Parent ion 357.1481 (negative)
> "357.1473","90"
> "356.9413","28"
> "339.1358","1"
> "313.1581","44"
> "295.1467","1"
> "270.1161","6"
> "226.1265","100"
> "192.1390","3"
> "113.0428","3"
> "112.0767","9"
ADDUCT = [M-H]-
FORMULA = C16H26N2O5S
FRAGMENTS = 313.1581 C15H25N2O3S-, 270.1161 C13H20NO3S-, 226.1265 C12H20NOS-, 112.0767 C6H10NO-
NEUTRAL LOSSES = CO2 (carbon dioxide) to 313.1581
CLASS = Amino acids, peptides, and analogues
SMILES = CC1(C)CC1C(=O)NC(=CCCCCSCC(N)C(=O)O)C(=O)O
NAME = Cilastatin
INSTRUMENT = Orbitrap ID-X
COLLISION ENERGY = NCE 20%
